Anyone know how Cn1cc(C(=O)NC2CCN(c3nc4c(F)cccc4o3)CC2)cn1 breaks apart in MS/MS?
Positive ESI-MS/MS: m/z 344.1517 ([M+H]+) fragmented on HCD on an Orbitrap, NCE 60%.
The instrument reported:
165.046 / 75 C8H6FN2O+; 109.040 / 999 C5H5N2O+
